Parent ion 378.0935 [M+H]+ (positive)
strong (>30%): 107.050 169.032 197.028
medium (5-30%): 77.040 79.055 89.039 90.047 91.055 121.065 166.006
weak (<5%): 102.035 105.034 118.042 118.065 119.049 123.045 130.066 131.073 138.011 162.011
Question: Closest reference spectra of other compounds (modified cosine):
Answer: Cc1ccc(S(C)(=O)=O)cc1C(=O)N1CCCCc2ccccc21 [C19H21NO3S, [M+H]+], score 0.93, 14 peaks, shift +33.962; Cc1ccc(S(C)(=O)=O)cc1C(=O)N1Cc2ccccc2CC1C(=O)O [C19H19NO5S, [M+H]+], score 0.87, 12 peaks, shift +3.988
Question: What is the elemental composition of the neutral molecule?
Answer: C19H20ClNO3S
Question: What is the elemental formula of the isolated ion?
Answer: C19H21ClNO3S+
Question: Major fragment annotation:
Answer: 197.028 C9H9O3S+; 169.032 C8H9O2S+; 166.006 C8H5ClNO+; 121.065 C8H9O+; 91.055 C7H7+; 90.047 C7H6+; 89.039 C7H5+; 77.040 C6H5+
Question: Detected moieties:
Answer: amide, sulfone, benzene ring, aryl chloride
Question: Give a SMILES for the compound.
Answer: Cc1ccc(S(C)(=O)=O)cc1C(=O)N1CCCCc2cc(Cl)ccc21
Question: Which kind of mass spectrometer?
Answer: Bruker timsTOF Pro 2
Question: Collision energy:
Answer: 60 eV
Question: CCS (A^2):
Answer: 183.6
